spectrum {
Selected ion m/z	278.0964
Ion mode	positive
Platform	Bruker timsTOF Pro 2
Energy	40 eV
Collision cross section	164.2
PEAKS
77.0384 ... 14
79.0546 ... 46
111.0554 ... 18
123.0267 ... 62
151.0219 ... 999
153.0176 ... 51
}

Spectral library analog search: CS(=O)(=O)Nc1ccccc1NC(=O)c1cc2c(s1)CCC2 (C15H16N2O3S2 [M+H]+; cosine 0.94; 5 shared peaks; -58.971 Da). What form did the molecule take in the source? [M+H]+. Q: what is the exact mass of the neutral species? 277.0885. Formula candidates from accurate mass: C13H12F5N (+0.5 ppm), C11H9F2N7 (+1.3 ppm), C13H15N3O2S (+2.3 ppm), C10H14ClF2N5 (-5.3 ppm), C8H16ClN7S (+5.3 ppm); 31 CHNOPSFCl formulas within 10 ppm. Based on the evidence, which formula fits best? C13H15N3O2S. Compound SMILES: Cc1noc(CCNC(=O)c2cc3c(s2)CCC3)n1. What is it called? N-[2-(3-methyl-1,2,4-oxadiazol-5-yl)ethyl]-4H,5H,6H-cyclopenta[b]thiophene-2-carboxamide.
